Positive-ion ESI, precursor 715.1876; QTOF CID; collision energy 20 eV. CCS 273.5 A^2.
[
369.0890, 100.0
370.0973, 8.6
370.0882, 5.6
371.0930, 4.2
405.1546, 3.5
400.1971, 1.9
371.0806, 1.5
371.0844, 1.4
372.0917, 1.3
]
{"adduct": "[2M+Na]+", "formula": "C17H18N2O4S", "precursor_ion": "C34H36N4NaO8S2+"}
